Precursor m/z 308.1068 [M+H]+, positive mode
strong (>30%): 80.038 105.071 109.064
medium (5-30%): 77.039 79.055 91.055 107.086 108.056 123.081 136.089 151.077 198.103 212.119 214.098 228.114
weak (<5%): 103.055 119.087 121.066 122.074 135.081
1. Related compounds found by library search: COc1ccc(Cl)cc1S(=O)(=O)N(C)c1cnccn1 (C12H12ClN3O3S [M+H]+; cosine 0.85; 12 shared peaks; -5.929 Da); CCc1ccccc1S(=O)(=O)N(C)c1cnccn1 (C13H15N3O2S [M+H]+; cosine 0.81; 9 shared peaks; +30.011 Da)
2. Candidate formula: C14H17N3O3S
3. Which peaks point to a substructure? 77.039 = phenyl
4. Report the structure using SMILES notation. COc1cc(C)cc(C)c1S(=O)(=O)N(C)c1cnccn1
5. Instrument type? Bruker timsTOF Pro 2
6. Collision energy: 40 eV
7. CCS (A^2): 168.2
